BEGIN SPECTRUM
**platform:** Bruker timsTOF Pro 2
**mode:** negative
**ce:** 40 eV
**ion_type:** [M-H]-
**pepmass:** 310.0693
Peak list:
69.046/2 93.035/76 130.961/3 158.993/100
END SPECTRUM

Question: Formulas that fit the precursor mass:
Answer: C13H17N3O2S2 (+1.1 ppm), C10H18NO8P (-1.4 ppm), C14H18NO3PS (+6.7 ppm), C9H14F5NO5 (-8.5 ppm), C24H9N (+9.9 ppm); 61 CHNOPSFCl formulas within 10 ppm
Question: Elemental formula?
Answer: C13H17N3O2S2
Question: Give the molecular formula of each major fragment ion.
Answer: 93.035 C6H5O-
Question: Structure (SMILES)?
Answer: CCNc1nnc(SCC(O)COc2ccccc2)s1
Question: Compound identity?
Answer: 1-{[5-(ethylamino)-1,3,4-thiadiazol-2-yl]sulfanyl}-3-phenoxypropan-2-ol
